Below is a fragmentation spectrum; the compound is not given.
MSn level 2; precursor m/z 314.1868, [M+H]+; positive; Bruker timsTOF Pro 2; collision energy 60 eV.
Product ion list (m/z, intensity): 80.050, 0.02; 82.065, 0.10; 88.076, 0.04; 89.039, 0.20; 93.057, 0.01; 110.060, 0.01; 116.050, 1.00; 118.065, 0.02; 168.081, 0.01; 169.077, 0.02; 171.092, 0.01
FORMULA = C18H23N3O2
SMILES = N#Cc1ccccc1CN1CCC(C(=O)N2CCOCC2)CC1
